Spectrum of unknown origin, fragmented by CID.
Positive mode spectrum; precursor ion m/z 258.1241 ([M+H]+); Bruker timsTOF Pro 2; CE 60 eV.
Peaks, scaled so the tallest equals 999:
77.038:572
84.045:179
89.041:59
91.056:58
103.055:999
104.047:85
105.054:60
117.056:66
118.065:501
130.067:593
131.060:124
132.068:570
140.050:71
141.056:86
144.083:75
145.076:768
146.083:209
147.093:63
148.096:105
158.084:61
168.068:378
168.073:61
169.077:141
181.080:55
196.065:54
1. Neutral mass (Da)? 257.1164
2. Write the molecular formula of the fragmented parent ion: C14H16N3O2+
3. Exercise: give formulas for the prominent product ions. 145.076 C9H9N2+; 132.068 C8H8N2+; 130.067 C9H8N+; 118.065 C8H8N+; 77.038 C6H5+
4. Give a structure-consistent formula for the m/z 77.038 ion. C6H5+
5. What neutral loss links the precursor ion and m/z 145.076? C5H7NO2
6. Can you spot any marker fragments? 77.038 = phenyl
7. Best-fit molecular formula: C14H15N3O2
8. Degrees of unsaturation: 9
9. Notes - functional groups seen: amide, lactam, benzene ring, indole
10. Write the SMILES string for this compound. Cc1cc2cc(NC(=O)C3CNC(=O)C3)ccc2[nH]1
11. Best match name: N-(2-methyl-1H-indol-5-yl)-5-oxopyrrolidine-3-carboxamide
